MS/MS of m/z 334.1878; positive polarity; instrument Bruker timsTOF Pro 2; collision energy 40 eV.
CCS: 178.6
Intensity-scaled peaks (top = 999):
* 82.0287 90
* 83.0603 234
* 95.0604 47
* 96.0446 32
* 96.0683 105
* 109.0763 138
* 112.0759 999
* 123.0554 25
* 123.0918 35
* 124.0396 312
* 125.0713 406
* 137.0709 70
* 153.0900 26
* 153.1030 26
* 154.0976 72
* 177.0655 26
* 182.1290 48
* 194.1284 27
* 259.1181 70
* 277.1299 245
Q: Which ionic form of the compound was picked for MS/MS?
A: [M+H]+
Q: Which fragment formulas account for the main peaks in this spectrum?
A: 277.1299 C13H17N4O3+; 125.0713 C6H9N2O+; 124.0396 C6H6NO2+; 112.0759 C6H10NO+; 83.0603 C4H7N2+
Q: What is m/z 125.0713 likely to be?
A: C6H9N2O+
Q: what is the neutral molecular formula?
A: C16H23N5O3
Q: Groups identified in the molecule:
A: amide; tertiary amine; morpholine; imidazole
Q: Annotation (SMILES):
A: Cc1noc(C)c1C(=O)NCC1OCCN(C)C1c1cncn1C
